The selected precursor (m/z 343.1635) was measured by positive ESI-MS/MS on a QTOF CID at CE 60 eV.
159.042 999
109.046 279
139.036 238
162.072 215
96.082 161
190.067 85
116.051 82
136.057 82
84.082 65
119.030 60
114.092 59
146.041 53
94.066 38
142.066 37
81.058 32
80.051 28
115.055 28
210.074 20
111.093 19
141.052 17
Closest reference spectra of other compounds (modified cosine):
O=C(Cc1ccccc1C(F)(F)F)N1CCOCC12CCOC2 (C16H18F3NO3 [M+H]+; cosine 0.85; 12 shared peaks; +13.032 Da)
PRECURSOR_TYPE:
[M+H]+
From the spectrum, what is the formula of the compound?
C17H21F3N2O2
Determine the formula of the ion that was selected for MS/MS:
C17H22F3N2O2+
Fragmentation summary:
190.067 C11H9FNO+, 159.042 C8H6F3+, 114.092 C6H12NO+, 96.082 C6H10N+, 84.082 C5H10N+, 81.058 C5H7N+
From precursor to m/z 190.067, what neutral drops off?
C6H13F2NO
Telltale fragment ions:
84.082 = tetrahydropyridinium (piperidine type)
Which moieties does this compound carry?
amide; tertiary amine; benzene ring; piperidine; morpholine; trifluoromethyl
Identify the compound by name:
1-{6-methyl-octahydro-2H-pyrido[4,3-b][1,4]oxazin-4-yl}-2-[2-(trifluoromethyl)phenyl]ethan-1-one
What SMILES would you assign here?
CN1CCC2OCCN(C(=O)Cc3ccccc3C(F)(F)F)C2C1
